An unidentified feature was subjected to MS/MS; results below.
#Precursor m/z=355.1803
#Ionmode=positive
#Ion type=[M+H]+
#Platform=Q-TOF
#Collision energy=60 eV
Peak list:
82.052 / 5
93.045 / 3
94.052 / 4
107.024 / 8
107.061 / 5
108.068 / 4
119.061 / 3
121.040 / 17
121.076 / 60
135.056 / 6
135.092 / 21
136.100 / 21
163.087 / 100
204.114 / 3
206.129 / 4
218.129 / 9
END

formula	C16H26N4O3S
groups	amide; thioether; imidazole
smiles	C(CSC)C(NC(=O)c1cnc2n1C(C)CCC2)C(=O)N(C)OC
